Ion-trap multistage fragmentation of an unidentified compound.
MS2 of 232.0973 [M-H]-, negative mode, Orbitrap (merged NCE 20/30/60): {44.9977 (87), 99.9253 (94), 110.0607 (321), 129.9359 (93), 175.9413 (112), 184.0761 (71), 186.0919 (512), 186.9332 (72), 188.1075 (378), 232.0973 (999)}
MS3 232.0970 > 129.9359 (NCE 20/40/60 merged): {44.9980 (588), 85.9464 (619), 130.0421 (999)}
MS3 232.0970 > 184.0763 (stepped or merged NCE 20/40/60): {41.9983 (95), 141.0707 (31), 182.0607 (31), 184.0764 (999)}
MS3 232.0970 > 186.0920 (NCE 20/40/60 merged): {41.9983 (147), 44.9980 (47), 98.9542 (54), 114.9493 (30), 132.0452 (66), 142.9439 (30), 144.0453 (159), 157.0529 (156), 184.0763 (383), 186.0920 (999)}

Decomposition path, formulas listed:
C13H14NO3- -(CH4O2)-> C12H10NO-
C13H14NO3- -(CH2O2)-> C12H12NO-
FORMULA	C13H15NO3
SMILES	c1(C(=O)N2CCCCC2C(=O)O)ccccc1
